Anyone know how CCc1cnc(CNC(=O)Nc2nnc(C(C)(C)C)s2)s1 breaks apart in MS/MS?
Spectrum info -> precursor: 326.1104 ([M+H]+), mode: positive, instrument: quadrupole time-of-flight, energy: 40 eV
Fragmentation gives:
                    mz  RelativeIntensity [%]             annotation
====================================================================
               99.0270                     12
              126.0375                     86                C6H8NS+
              127.9917                     21              C3H2N3OS+
              141.0485                      5               C6H9N2S+
              143.0644                      3              C6H11N2S+
              158.0750                     10              C6H12N3S+
              169.0386                      4
              184.0542                    100             C7H10N3OS+
